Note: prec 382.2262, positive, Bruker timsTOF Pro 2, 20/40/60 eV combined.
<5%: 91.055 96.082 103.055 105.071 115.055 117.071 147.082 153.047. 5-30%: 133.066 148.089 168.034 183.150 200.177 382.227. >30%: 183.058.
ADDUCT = [M+H]+
FORMULA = C20H32ClN3O2
SMILES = CCCNC(=O)CN1CCC(NC(C)c2cc(C)c(OC)c(Cl)c2)CC1
